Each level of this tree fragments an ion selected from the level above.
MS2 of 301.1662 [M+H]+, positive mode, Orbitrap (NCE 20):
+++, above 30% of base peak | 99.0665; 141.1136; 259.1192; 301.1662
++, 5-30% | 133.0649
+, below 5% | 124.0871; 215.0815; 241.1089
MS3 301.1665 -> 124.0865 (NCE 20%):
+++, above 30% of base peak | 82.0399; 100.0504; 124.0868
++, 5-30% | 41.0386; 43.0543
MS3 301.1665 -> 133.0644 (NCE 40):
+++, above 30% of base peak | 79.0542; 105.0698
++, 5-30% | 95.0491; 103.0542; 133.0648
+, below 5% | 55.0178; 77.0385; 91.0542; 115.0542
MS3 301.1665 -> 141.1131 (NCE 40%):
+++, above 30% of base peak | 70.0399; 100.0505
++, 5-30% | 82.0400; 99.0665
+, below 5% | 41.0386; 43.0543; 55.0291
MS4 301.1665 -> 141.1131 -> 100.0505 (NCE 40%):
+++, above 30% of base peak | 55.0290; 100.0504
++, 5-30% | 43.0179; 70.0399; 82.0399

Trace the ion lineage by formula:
C16H21N4O2+ -(C10H11NO2)-> C6H10N3+
C16H21N4O2+ -(C7H12N4O)-> C9H9O+
C16H21N4O2+ -(C10H8O2)-> C6H13N4+
MolecularFormula:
C16H20N4O2
Structure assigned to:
N-{[4-(propan-2-yl)-4H-1,2,4-triazol-3-yl]methyl}-3,4-dihydro-2H-1-benzopyran-4-carboxamide
Proposed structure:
CC(C)n1cnnc1CNC(=O)C1CCOc2ccccc21
